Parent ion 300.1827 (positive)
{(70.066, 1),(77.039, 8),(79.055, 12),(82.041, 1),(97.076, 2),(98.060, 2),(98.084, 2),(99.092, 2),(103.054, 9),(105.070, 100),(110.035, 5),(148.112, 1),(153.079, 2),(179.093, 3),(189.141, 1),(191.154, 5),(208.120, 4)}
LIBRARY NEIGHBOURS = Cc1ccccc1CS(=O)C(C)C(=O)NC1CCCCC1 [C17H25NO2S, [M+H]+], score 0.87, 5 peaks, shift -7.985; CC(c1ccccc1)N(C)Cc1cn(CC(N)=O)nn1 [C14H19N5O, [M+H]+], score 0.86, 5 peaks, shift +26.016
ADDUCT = [M+H]+
CANDIDATE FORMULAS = C16H21N5O (+2.7 ppm), C15H26ClN3O (-3.4 ppm), C11H21F4N5 (+7.1 ppm); 15 CHNOPSFCl formulas within 10 ppm
FORMULA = C16H21N5O
PRECURSOR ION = C16H22N5O+
FRAGMENTS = 208.120 C9H14N5O+, 191.154 C12H19N2+, 110.035 C4H4N3O+, 105.070 C8H9+, 103.054 C8H7+, 79.055 C6H7+, 77.039 C6H5+
GROUPS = amide; tertiary amine; benzene ring; piperazine
SMILES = O=C(Cn1cncn1)N1CCN(CCc2ccccc2)CC1
INSTRUMENT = Bruker timsTOF Pro 2
COLLISION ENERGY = 40 eV
CCS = 168.6
